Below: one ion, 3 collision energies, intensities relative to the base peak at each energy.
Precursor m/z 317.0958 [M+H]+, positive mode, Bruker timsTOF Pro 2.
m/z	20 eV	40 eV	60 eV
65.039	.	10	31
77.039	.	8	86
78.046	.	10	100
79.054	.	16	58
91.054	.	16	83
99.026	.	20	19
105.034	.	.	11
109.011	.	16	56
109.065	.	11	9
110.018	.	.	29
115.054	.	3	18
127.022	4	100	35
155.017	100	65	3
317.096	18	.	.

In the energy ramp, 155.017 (C7H7O2S+) starts as the base peak and 78.046 (C6H6+) ends as it.
Question: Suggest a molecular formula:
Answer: C16H16N2O3S
Question: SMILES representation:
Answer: CCOc1ccc(C)cc1S(=O)(=O)n1cnc2ccccc21
Question: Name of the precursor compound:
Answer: 1-(2-ethoxy-5-methylbenzenesulfonyl)-1H-1,3-benzodiazole
